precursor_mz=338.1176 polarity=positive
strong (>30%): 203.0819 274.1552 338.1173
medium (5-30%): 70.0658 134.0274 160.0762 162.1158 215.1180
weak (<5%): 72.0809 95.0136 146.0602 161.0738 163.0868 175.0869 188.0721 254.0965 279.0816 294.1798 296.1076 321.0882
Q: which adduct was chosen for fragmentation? [M+H]+. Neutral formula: C15H19N3O4S. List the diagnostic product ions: 70.0658 = pyrrolinium (proline/pyrrolidine immonium). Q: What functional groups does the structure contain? imide; aniline nitrogen; sulfonamide; benzene ring; pyrrolidine. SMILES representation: O=C1CC(c2ccc(NS(=O)(=O)N3CCCC3)cc2)CC(=O)N1. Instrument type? Bruker timsTOF Pro 2. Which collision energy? 20 eV. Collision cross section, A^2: 171.3.
